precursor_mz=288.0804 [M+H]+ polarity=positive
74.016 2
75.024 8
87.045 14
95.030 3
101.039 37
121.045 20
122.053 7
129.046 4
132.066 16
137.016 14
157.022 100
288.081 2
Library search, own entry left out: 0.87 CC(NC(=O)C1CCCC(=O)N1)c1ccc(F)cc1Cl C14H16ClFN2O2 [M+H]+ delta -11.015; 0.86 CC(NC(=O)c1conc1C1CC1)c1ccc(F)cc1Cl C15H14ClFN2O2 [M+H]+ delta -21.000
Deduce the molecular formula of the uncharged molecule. C13H15ClFNO3
Product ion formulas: 157.022 C8H7ClF+, 132.066 C5H10NO3+, 122.053 C8H7F+, 121.045 C8H6F+, 87.045 C4H7O2+
What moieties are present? amide, benzene ring, aryl fluoride, aryl chloride
Canonical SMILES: CC(NC(=O)C1COCCO1)c1ccc(F)cc1Cl
MS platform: Bruker timsTOF Pro 2
Which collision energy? stepped 20/40/60 eV
CCS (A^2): 161.5
